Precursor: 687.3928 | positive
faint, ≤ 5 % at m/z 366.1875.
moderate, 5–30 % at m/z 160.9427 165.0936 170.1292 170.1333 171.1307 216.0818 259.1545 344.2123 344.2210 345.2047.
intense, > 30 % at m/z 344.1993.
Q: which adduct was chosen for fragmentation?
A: [2M+H]+
Q: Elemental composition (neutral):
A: C16H29N3O3S
Q: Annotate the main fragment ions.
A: 344.1993 C16H30N3O3S+; 170.1292 C8H16N3O+
Q: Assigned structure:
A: CC1CCCC(CS(=O)(=O)N2CCCC(N3CCNC3=O)C2)C1
Q: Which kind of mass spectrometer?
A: Bruker timsTOF Pro 2
Q: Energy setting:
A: 60 eV
Q: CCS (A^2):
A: 269.5
